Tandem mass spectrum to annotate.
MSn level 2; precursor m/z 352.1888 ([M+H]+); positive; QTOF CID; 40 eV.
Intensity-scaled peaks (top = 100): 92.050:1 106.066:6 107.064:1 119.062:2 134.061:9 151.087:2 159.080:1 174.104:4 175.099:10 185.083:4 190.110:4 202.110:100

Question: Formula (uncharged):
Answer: C18H21N7O
Question: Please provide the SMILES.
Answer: CCc1cncc(C(=O)N2Cc3c[nH]nc3C(c3nnc(CC)[nH]3)C2)c1
